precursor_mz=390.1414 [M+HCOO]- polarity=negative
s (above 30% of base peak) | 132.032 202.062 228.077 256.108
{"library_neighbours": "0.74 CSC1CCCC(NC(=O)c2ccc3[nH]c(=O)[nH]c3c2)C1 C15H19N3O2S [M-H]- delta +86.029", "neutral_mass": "345.1437", "formula": "C16H19N5O4", "smiles": "COc1ccc(C(=O)NC2CCC(C(=O)O)CC2)cc1-n1cnnn1", "instrument": "Orbitrap ID-X", "collision_energy": "NCE 60%"}
